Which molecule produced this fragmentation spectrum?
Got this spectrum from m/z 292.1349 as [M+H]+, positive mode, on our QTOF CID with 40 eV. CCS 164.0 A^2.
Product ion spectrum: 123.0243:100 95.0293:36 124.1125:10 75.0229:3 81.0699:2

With [M+H]+ as the ion type, we get M = 292.1349 - 1.0073 = 291.1276.
Taking C16H18FNO3 from the 22 candidates at 10 ppm (+1.9 ppm error, RDBE 8).
Which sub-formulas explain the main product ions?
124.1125 C8H14N+, loss of C8H5FO3
123.0243 C7H4FO+, loss of C9H15NO2
95.0293 C6H4F+, loss of C10H15NO3
75.0229 C6H3+, loss of C10H16FNO3
Compound: 1-(3-fluorobenzoyl)-octahydro-1H-indole-2-carboxylic acid. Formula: C16H18FNO3. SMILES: OC(=O)C1CC2CCCCC2N1C(=O)c1cccc(F)c1.
